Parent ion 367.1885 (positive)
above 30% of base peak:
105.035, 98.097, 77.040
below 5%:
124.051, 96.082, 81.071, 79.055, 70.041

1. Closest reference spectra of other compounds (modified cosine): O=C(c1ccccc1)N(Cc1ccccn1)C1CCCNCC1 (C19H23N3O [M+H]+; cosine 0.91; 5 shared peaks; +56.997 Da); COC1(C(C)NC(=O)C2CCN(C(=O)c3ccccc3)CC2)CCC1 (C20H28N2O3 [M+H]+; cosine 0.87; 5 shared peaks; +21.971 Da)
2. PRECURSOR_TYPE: [M+H]+
3. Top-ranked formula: C19H22N6O2
4. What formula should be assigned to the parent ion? C19H23N6O2+
5. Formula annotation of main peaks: 105.035 C7H5O+; 98.097 C6H12N+; 81.071 C6H9+; 77.040 C6H5+; 70.041 C2H4N3+
6. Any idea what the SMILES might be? O=C(CCn1cncn1)N1CCCCCC1c1noc(-c2ccccc2)n1
7. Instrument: Bruker timsTOF Pro 2
8. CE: 60 eV
9. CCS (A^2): 189.3
